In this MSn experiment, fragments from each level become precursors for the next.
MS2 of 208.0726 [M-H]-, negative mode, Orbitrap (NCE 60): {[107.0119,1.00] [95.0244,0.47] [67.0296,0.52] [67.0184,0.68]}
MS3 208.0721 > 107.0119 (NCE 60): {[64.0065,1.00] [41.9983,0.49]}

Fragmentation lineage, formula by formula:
C9H10N3O3- -(C5H9O2)-> C4HN3O-
FORMULA	C9H11N3O3
SMILES	Cn1cc(N2CC(C(=O)O)CC2=O)cn1
